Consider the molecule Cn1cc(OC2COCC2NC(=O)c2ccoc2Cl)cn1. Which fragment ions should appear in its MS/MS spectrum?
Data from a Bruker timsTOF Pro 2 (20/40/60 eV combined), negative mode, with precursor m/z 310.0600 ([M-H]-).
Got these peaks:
"Peak m/z","rel. int.","Ion"
"97.041","248","C4H5N2O-"
"100.980","833","C4H2ClO-"
"208.073","893","C9H10N3O3-"
"212.013","20","C9H7ClNO3-"
"230.093","1000","C12H12N3O2-"
"310.059","607","C13H13ClN3O4-"
Ion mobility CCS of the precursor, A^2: 164.8
